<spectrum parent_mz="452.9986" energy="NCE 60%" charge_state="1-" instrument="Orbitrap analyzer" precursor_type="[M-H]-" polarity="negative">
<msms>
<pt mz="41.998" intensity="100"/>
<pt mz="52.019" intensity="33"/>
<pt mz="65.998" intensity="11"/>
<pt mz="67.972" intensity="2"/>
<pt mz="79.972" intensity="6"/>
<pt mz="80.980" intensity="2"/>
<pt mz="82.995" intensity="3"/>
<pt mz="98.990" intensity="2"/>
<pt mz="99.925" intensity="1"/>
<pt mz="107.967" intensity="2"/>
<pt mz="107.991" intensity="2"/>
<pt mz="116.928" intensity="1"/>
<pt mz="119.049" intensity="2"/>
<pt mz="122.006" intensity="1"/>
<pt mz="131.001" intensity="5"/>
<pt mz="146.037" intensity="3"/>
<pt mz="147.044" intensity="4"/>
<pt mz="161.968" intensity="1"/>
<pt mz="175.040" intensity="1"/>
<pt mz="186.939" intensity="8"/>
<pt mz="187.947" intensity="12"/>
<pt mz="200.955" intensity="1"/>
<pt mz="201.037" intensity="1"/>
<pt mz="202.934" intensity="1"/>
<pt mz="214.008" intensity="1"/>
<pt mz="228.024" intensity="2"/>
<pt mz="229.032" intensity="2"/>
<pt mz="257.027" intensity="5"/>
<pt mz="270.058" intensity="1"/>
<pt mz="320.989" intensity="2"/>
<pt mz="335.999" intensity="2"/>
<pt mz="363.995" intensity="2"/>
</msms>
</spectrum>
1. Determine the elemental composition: C18H15ClN2O6S2
2. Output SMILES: Cc1cc2c(cc1CC(=O)c1sccc1S(=O)(=O)Nc1onc(C)c1Cl)OCO2
3. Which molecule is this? Sitaxsentan
